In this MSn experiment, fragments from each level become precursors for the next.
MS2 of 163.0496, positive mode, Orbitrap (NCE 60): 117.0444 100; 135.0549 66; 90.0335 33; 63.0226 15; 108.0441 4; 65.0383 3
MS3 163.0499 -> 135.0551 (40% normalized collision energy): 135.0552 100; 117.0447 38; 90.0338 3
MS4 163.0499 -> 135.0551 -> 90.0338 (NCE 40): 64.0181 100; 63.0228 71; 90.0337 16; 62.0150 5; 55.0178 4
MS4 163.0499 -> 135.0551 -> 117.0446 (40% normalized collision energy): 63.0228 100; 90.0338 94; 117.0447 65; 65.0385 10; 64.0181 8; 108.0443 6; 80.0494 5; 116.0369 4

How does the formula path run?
C8H7N2O2+ -(CO)-> C7H7N2O+ -(CH3NO)-> C6H4N+
C8H7N2O2+ -(CO)-> C7H7N2O+ -(H2O)-> C7H5N2+
ADDUCT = [M+H]+
FORMULA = C8H6N2O2
SMILES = O=C(O)c1ccc2cc[nH]c2n1
